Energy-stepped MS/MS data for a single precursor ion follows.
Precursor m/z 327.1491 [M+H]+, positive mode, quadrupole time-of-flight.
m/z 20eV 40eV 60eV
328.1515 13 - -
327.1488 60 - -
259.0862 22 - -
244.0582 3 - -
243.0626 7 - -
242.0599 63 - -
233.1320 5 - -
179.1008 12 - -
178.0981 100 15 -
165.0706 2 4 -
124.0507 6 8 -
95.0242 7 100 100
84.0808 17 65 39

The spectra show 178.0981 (C9H12N3O+) as the strongest signal at low energy, with 95.0242 (C4H3N2O+) taking its place at high energy.
Question: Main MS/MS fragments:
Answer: 259.0862 C9H15N4O3S+; 242.0599 C9H12N3O3S+; 178.0981 C9H12N3O+; 95.0242 C4H3N2O+; 84.0808 C5H10N+
Question: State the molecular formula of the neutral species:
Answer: C14H22N4O3S
Question: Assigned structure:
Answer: O=C(c1cc[nH]n1)N1CCCC(S(=O)(=O)NC2CCCC2)C1
